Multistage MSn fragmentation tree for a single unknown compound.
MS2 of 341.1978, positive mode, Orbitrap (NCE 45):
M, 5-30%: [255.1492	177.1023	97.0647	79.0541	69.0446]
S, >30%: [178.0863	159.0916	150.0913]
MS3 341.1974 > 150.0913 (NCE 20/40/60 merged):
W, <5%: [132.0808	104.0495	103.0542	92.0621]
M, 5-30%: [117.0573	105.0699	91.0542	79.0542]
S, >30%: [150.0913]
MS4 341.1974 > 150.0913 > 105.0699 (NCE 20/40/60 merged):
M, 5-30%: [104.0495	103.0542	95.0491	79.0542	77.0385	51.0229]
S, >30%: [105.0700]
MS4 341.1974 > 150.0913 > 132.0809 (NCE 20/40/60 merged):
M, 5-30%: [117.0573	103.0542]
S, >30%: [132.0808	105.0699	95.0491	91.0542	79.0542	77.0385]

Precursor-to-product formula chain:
C19H25N4O2+ -(C10H13N3O)-> C9H12NO+ -(CH3NO)-> C8H9+
C19H25N4O2+ -(C10H13N3O)-> C9H12NO+ -(H2O)-> C9H10N+
1. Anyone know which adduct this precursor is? [M+H]+
2. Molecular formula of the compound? C19H24N4O2
3. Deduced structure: O=C(NC1CC(Cn2ccnc2)CC1O)c1cc2c(cn1)CCCC2
